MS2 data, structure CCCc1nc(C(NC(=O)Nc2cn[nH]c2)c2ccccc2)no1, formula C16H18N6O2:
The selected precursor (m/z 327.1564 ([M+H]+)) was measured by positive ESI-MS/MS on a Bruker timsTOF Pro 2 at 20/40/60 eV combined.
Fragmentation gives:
77.0392:4[C6H5+] 79.0545:3[C6H7+] 84.0559:4[C3H6N3+] 102.0468:24 104.0501:6[C7H6N+] 106.0657:13[C7H8N+] 116.0499:2[C8H6N+] 117.0577:5[C8H7N+] 131.0611:39[C8H7N2+] 132.0463:36[C8H6NO+] 159.0561:14[C9H7N2O+] 201.1038:100[C12H13N2O+]
